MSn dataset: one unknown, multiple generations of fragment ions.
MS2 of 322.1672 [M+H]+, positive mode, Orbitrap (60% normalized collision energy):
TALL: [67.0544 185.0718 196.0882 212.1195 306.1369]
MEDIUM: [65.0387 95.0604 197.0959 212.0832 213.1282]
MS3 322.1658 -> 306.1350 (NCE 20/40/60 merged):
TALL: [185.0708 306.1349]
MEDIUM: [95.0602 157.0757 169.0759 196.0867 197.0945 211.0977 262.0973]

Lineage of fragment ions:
C18H20N5O+ -(CH4)-> C17H16N5O+
FORMULA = C18H19N5O
SMILES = Cc1ccc(Oc2ccc(Nc3cc(C(C)C)ncn3)cc2)nn1
